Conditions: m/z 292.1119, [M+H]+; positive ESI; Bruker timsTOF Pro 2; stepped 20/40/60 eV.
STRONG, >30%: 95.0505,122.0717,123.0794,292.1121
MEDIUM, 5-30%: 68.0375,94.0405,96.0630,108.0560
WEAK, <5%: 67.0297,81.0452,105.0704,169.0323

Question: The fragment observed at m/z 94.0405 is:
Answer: C4H4N3+
Question: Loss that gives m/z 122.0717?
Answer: C8H10O2S
Question: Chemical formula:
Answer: C14H17N3O2S
Question: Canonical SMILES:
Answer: Cc1ccc(S(=O)(=O)N2CCCn3nccc32)c(C)c1
Question: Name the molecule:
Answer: 4-(2,4-dimethylbenzenesulfonyl)-4H,5H,6H,7H-pyrazolo[1,5-a]pyrimidine
